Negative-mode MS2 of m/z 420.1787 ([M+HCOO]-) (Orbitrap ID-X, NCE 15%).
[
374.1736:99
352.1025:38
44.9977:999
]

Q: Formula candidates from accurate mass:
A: C20H21N7O (-0.7 ppm), C12H25N9O3S (+1.0 ppm), C14H26ClF4N5 (-2.1 ppm), C11H30ClN7O3S (-3.8 ppm), C11H29N5O7S (+4.6 ppm); 35 CHNOPSFCl formulas within 5 ppm
Q: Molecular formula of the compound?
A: C20H21N7O
Q: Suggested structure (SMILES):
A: C(c1cccc(CNC(=O)c2cn(C)nc2-c2cnn(C)c2)c1)n1cccn1
